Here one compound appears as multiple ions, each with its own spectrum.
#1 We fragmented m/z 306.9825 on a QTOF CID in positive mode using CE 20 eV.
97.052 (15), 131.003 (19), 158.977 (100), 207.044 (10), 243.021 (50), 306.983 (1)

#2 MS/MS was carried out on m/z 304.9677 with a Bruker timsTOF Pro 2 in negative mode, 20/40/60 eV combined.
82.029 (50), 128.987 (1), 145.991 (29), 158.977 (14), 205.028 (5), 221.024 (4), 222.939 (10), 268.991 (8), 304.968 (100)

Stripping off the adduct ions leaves 305.9752 from 306.9825 as [M+H]+, 305.9750 from 304.9677 as [M-H]-.
FORMULA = C9H8Cl2N4O2S
FRAGMENTS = from the [M+H]+ precursor, 158.977 C7H5Cl2+; 131.003 C2H3N4OS+
NAME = 1-(2,4-dichlorophenyl)-N-(4H-1,2,4-triazol-3-yl)methanesulfonamide
SMILES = O=S(=O)(Cc1ccc(Cl)cc1Cl)Nc1nnc[nH]1
